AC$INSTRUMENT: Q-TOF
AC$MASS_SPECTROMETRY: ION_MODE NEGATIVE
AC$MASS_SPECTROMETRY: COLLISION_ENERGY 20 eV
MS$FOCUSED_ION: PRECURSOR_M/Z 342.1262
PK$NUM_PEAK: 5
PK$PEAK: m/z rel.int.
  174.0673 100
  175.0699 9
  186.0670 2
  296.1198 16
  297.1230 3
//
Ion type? [M+HCOO]-
Possible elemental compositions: C17H16FN3O (+0.9 ppm), C10H24N3O3PS (+1.3 ppm), C16H21ClFNO (-5.3 ppm); 27 CHNOPSFCl formulas within 10 ppm
Which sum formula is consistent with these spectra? C17H16FN3O
Elemental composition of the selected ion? C18H17FN3O3-
In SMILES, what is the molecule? N#Cc1ccc(CNC(=O)NCCc2cccc(F)c2)cc1
